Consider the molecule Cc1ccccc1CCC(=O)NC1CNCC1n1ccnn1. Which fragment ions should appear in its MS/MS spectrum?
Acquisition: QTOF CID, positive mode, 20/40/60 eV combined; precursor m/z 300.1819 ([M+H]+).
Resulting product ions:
m/e       Relative  label
-----------------------------
68.0502   40        C4H6N+
77.0392   10        C6H5+
79.0548   7         C6H7+
83.0610   37        C4H7N2+
85.0767   29        C4H9N2+
91.0548   9         C7H7+
97.0767   9         C5H9N2+
103.0546  8         C8H7+
105.0703  73        C8H9+
109.0764  8         C6H9N2+
111.0669  7         C4H7N4+
117.0702  7         C9H9+
119.0860  37        C9H11+
126.1031  39
137.0826  45        C6H9N4+
154.1091  67        C6H12N5+
164.1074  7         C10H14NO+
231.1495  7         C14H19N2O+
272.1762  9
300.1825  100       C16H22N5O+
